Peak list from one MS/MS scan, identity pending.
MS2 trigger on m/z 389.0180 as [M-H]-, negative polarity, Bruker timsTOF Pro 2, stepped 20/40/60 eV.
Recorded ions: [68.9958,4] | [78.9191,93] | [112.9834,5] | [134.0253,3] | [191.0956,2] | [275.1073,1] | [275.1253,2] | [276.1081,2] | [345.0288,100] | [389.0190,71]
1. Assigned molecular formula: C14H19BrN2O4S
2. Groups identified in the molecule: carboxylic acid; tertiary amine; sulfonamide; benzene ring; piperidine; aryl bromide
3. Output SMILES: CN(C)C1CCCN(S(=O)(=O)c2cc(Br)cc(C(=O)O)c2)C1
